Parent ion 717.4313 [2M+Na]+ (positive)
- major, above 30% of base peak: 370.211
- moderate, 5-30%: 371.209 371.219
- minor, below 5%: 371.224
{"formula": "C19H29N3O3", "instrument": "Bruker timsTOF Pro 2", "collision_energy": "20 eV", "ccs": "276.3"}
